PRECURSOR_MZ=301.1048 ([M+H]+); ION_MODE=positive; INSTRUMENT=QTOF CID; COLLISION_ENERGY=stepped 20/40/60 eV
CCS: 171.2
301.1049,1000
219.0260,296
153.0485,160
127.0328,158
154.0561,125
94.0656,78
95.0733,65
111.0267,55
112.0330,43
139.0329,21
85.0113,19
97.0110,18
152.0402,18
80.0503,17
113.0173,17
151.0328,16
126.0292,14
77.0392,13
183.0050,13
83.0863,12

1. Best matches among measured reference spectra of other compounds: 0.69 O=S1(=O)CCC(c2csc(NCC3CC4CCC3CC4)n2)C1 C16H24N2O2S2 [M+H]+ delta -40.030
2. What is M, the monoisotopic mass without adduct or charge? 300.0966
3. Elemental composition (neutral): C13H20N2O2S2
4. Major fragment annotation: 219.0260 C7H11N2O2S2+, 154.0561 C7H10N2S+, 153.0485 C7H9N2S+, 127.0328 C5H7N2S+
5. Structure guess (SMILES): O=S1(=O)CCC(c2csc(NC3CCCCC3)n2)C1
